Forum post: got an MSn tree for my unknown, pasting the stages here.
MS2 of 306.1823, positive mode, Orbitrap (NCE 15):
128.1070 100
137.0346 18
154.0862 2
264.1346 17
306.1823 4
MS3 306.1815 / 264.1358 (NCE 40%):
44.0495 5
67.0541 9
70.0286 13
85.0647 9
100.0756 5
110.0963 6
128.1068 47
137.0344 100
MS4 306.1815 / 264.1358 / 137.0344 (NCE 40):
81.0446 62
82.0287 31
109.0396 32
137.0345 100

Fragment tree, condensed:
C16H24N3O3+, minus C3H6 gives C13H18N3O3+, minus C7H13NO gives C6H5N2O2+
adduct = [M+H]+
formula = C16H23N3O3
smiles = CC(C)Oc1ncccc1NC(=O)N1CCOCC2(CC2)C1
